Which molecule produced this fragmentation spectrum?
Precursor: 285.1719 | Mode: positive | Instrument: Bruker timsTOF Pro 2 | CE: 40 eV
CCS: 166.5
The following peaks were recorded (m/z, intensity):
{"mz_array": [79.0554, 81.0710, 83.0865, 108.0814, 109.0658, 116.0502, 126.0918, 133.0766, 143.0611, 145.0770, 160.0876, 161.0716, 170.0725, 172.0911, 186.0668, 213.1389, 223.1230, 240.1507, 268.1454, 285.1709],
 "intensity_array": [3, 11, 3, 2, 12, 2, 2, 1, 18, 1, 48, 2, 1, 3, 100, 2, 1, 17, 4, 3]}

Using [M+H]+, the arithmetic 285.1719 - 1.0073 gives 284.1646 Da for M.
10 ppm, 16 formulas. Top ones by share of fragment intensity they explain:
C16H20N4O +3.2 ppm, 97%
C8H24N6O3S +5.5 ppm, 62%
C11H20F4N4 +7.8 ppm, 50%
Evidence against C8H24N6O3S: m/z 160.0876 is matched only by C9H10N3+ from C16H20N4O.
Note: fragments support C16H20N4O best. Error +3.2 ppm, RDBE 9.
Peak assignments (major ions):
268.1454 C16H18N3O+, loss of ammonia (H3N)
240.1507 C15H18N3+, loss of formamide (or NH3 + CO) (CH3NO)
160.0876 C9H10N3+, loss of C7H11NO
143.0611 C9H7N2+, loss of C7H14N2O
109.0658 C7H9O+, loss of C9H12N4
81.0710 C6H9+, loss of C10H12N4O
79.0554 C6H7+, loss of C10H14N4O
Fragment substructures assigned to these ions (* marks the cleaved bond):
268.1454 *C(=O)C1CCCCC1Nc1ncnc2cccc(C)c12
240.1507 *C1CCCCC1Nc1ncnc2cccc(C)c12
160.0876 *Nc1ncnc2cccc(C)c12
143.0611 *c1ncnc2cccc(C)c12
We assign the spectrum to 2-[(5-methylquinazolin-4-yl)amino]cyclohexane-1-carboxamide, formula C16H20N4O, SMILES Cc1cccc2ncnc(NC3CCCCC3C(N)=O)c12.
